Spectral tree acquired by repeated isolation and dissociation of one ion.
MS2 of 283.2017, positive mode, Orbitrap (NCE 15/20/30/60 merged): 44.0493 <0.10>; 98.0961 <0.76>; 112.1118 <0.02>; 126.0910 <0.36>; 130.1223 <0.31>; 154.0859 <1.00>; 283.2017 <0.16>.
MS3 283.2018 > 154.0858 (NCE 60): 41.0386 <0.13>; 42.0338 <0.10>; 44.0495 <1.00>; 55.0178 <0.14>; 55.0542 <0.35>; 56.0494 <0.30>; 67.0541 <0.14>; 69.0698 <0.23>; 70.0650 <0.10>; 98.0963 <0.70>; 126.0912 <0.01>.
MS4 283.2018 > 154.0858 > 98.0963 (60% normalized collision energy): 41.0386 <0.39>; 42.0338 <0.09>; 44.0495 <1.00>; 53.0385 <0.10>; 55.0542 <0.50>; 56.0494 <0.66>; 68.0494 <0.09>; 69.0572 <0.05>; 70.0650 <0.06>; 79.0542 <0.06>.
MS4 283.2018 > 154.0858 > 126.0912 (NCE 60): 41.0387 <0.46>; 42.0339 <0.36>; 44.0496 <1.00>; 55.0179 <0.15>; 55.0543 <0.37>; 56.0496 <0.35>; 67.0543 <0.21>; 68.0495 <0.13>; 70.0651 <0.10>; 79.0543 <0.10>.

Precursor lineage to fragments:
C15H27N2O3+ -(C7H15NO)-> C8H12NO2+ -(C2O2)-> C6H12N+
C15H27N2O3+ -(C7H15NO)-> C8H12NO2+ -(CO)-> C7H12NO+
How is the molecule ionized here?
[M+H]+
Elemental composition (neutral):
C15H26N2O3
Molecular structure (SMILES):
C1(CCO)CCCCN1C(=O)CN1CCCCCC1=O
